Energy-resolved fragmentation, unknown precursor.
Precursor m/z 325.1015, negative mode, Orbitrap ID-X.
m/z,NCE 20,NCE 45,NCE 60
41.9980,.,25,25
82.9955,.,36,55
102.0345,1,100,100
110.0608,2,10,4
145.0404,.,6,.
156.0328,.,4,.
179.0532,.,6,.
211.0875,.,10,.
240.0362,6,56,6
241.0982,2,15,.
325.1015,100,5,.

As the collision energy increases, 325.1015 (C18H17N2O2S-) gives way to 102.0345 (C7H4N-) as the dominant ion.
Adduct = [M-H]-
Fragments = 241.0982 C14H13N2O2-, 240.0362 C13H8N2OS-, 110.0608 C6H8NO-, 102.0345 C7H4N-, 82.9955 C4H3S-, 41.9980 CNO-
Formula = C18H18N2O2S
Name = 3-cyano-N-[(oxan-4-yl)(thiophen-2-yl)methyl]benzamide
Smiles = N#Cc1cccc(C(=O)NC(c2cccs2)C2CCOCC2)c1
